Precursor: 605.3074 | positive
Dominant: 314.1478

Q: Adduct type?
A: [2M+Na]+
Q: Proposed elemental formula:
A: C15H21N3O3
Q: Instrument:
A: Bruker timsTOF Pro 2
Q: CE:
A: stepped 20/40/60 eV
Q: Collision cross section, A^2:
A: 240.7
